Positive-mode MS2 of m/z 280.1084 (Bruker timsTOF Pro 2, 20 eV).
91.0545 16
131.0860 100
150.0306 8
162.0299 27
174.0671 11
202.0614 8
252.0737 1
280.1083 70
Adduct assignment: [M+H-NH3]+. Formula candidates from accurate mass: C8H18ClFN8O (+0.2 ppm), C16H16N4O2 (+1.2 ppm), C8H20N6O4S (+3.4 ppm), C10H18F2N4O4 (-6.5 ppm); 28 CHNOPSFCl formulas within 10 ppm. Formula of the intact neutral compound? C16H16N4O2. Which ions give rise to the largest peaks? 202.0614 C10H8N3O2+, 174.0671 C9H8N3O+, 162.0299 C7H4N3O2+, 131.0860 C10H11+, 91.0545 C7H7+. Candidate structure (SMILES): NC(=O)c1nccnc1C(=O)N1CCC(c2ccccc2)C1.
